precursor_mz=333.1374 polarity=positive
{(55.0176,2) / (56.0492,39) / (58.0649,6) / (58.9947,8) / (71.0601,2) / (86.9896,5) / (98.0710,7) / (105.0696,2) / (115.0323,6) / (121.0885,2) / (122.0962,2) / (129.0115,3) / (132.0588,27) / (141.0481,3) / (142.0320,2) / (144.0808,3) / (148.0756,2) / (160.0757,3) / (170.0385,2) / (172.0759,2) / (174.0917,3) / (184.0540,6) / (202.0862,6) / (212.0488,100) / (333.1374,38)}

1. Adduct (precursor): [M+H]+
2. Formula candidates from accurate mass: C13H24ClF3N2S (+0.1 ppm), C16H20N4O2S (-1.7 ppm), C16H26ClO3P (-2.1 ppm), C9H20N10S2 (-3.8 ppm); 31 CHNOPSFCl formulas within 5 ppm
3. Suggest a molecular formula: C16H20N4O2S
4. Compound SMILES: O=C(CC1SC(NN=C(C)C)=NC1=O)Nc1cc(C)cc(C)c1
5. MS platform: Orbitrap ID-X
6. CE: merged NCE 15/20/60
